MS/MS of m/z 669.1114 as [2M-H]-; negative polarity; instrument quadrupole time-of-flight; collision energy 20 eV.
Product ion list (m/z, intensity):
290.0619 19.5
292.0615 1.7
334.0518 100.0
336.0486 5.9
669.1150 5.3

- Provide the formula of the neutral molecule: C13H18ClNO5S
- SMILES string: CC(C)C(C)(O)CNS(=O)(=O)c1ccc(C(=O)O)c(Cl)c1
